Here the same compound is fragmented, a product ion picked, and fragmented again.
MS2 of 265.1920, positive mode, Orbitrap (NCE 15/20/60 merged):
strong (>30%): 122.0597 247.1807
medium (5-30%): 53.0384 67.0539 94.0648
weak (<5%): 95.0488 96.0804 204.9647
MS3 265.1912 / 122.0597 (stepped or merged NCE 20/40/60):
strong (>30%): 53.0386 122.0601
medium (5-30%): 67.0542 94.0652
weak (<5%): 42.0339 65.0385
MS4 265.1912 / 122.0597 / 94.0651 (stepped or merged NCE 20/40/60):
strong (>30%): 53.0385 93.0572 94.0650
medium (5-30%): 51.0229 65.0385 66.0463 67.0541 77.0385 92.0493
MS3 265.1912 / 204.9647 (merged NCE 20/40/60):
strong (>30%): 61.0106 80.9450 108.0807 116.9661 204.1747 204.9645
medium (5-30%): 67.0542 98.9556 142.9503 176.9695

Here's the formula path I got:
C15H25N2O2+, minus C8H17NO gives C7H8NO+, minus CO gives C6H8N+
Q: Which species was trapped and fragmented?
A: [M+H]+
Q: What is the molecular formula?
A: C15H24N2O2
Q: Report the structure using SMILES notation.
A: c1(C)ccc(C(=O)NCC2(O)CCCCCC2)n1C
